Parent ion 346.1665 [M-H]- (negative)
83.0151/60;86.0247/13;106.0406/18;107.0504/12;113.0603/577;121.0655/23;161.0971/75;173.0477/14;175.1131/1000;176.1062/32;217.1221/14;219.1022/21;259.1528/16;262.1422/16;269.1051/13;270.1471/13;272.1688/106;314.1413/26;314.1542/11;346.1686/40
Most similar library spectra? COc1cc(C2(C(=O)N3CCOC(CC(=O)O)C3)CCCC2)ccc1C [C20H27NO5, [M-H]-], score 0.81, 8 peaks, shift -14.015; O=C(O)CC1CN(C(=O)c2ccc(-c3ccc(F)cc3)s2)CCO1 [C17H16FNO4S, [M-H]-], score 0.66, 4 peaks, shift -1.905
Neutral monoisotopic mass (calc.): 347.1733
Formula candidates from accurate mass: C20H29NS2 (-1.1 ppm), C19H25NO5 (+1.5 ppm), C20H26FNOS (+5.4 ppm), C9H24ClF2N9O (-6.5 ppm), C11H26FN3O8 (+9.7 ppm); 41 CHNOPSFCl formulas within 10 ppm
Which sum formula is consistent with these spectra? C19H25NO5
Fragment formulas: 175.1131 C12H15O-; 161.0971 C11H13O-; 113.0603 C6H9O2-; 83.0151 C4H3O2-
Canonical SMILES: C1CCCC1(C(=O)N1CCOC(CC(=O)O)C1)c1cccc(OC)c1
Identify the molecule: 2-{4-[1-(3-methoxyphenyl)cyclopentanecarbonyl]morpholin-2-yl}acetic acid
MS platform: Bruker timsTOF Pro 2
Energy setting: 40 eV
CCS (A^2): 180.1
